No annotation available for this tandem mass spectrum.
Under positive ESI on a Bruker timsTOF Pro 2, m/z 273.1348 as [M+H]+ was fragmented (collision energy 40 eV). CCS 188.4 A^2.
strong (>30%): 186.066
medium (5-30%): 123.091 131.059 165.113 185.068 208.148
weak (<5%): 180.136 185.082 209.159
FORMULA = C14H16N4O2
SMILES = Cn1cc(C(=O)NC2CCC2O)c(-c2cccnc2)n1
